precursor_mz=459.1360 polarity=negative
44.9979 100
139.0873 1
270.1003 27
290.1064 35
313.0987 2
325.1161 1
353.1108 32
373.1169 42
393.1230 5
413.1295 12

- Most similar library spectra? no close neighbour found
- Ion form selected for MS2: [M+HCOO]-
- Formula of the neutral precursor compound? C17H20F6N2O3
- Can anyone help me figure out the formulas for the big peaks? 413.1295 C17H19F6N2O3-; 393.1230 C17H18F5N2O3-; 373.1169 C17H17F4N2O3-; 353.1108 C17H16F3N2O3-
- Compound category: Benzene and substituted derivatives / Benzoic acids and derivatives
- Candidate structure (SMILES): O=C(NCC1CCCCN1)c1cc(OCC(F)(F)F)ccc1OCC(F)(F)F
- Best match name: flecainide
- Instrument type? Orbitrap ID-X
- CE: NCE 20
